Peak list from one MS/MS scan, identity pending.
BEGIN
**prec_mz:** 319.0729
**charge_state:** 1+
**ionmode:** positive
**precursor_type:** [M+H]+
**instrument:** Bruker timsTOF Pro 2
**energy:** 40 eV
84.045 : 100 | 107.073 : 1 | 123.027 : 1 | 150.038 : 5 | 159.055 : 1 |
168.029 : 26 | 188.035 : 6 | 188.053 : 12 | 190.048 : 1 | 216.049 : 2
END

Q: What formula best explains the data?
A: C13H13F3N2O2S
Q: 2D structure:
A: Cc1ccc(NC(=O)C2CCC(=O)N2)c(SC(F)(F)F)c1
Q: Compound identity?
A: N-{4-methyl-2-[(trifluoromethyl)sulfanyl]phenyl}-5-oxopyrrolidine-2-carboxamide
